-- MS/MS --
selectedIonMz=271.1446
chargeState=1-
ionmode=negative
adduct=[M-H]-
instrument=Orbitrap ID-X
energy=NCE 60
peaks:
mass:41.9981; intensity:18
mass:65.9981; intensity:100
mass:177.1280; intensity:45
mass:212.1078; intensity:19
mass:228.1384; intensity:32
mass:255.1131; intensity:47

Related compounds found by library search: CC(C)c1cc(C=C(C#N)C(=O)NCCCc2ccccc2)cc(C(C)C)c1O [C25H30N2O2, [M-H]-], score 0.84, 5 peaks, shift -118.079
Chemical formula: C16H20N2O2
Determine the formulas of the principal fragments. 255.1131 C15H15N2O2-, 228.1384 C15H18NO-, 212.1078 C14H14NO-, 177.1280 C12H17O-, 65.9981 C3NO-, 41.9981 CNO-
Candidate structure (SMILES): CC(C)c1cc(C=C(C#N)C(N)=O)cc(C(C)C)c1O
